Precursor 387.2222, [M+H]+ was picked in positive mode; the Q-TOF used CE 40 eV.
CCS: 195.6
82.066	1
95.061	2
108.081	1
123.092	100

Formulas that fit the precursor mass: C21H30N4OS (+2.3 ppm), C15H30ClF3N6 (-6.0 ppm), C14H31FN4O7 (-7.1 ppm), C21H27FN4O2 (+8.1 ppm), C16H35ClN2O6 (-8.9 ppm); 60 CHNOPSFCl formulas within 10 ppm
Formula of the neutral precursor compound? C21H30N4OS
Proposed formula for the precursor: C21H31N4OS+
Can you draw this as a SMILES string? CCc1nn(C)cc1CN1CCC2(CC1)CC2N(Cc1ccsc1)C(C)=O
Which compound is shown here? N-{6-[(3-ethyl-1-methyl-1H-pyrazol-4-yl)methyl]-6-azaspiro[2.5]octan-1-yl}-N-[(thiophen-3-yl)methyl]acetamide
